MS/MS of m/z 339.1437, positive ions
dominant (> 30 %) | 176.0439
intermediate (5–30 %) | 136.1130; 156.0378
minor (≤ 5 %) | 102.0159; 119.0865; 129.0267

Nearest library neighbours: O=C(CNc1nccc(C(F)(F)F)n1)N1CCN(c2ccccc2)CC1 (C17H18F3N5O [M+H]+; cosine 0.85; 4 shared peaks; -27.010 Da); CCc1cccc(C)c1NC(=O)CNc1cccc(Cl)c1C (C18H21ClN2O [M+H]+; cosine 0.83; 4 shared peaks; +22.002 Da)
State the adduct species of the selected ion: [M+H]+
Possible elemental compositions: C16H17F3N4O (+2.9 ppm), C12H22F4O6 (+3.5 ppm), C10H19FN6O6 (+4.2 ppm), C11H24ClN6O2P (-6.7 ppm); 56 CHNOPSFCl formulas within 10 ppm
Elemental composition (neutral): C16H17F3N4O
Fragment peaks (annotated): 176.0439 C6H5F3N3+
Compound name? 2-{[4-(trifluoromethyl)pyrimidin-2-yl]amino}-N-(2,4,6-trimethylphenyl)acetamide
Predicted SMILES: Cc1cc(C)c(NC(=O)CNc2nccc(C(F)(F)F)n2)c(C)c1
Instrument: Bruker timsTOF Pro 2
Which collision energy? 40 eV
Collision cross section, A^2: 179.6
